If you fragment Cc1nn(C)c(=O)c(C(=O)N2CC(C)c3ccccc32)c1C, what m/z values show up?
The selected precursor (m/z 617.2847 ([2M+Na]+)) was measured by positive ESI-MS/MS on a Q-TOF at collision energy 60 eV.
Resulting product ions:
|| peak_mz || abundance || Ion ||
|| 145.0641 || 39 || C10H9O+ ||
|| 165.0656 || 141 || C8H9N2O2+ ||
|| 320.1381 || 999 || C17H19N3NaO2+ ||
CCS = 247.4
